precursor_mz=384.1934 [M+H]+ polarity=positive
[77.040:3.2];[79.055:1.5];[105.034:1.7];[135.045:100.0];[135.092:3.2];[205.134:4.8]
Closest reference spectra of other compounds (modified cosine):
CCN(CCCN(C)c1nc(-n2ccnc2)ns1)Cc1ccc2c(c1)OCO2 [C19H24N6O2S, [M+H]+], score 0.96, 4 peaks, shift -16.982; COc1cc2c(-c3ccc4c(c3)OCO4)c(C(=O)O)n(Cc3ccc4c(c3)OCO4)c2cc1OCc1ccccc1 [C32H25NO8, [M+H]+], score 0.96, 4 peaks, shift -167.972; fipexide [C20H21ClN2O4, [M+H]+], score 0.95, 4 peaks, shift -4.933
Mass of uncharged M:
383.1845
Possible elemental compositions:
C21H25N3O4 (+4.2 ppm), C16H34ClN3OS2 (+7.7 ppm), C15H30ClN3O6 (+9.9 ppm); 69 CHNOPSFCl formulas within 10 ppm
Elemental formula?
C21H25N3O4
Parent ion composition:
C21H26N3O4+
Substructure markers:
135.045 = methylenedioxybenzyl or methoxybenzoyl; 77.040 = phenyl
Functional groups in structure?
amide, aniline nitrogen, benzene ring
Which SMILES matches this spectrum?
CCCC(=O)Nc1cccc(NCC(=O)NCc2ccc3c(c2)OCO3)c1C
Instrument:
Bruker timsTOF Pro 2
Which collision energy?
40 eV
Collision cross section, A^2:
200.8
